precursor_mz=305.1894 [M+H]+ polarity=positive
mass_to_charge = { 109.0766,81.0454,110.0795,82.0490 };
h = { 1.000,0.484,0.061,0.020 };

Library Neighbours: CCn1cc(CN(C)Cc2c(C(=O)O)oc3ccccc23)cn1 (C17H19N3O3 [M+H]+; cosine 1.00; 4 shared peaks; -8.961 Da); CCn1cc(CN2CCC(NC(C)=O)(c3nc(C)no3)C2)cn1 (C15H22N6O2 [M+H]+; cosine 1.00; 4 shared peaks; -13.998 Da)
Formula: C15H21FN6
Fragments: 109.0766 C6H9N2+; 81.0454 C4H5N2+
Groups: tertiary amine, pyrazole, pyrimidine, aryl fluoride
Smiles: CCn1cc(CN2CCCN(c3ncc(F)cn3)CC2)cn1
Instrument: Bruker timsTOF Pro 2
Collision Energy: 40 eV
Ccs: 170.4
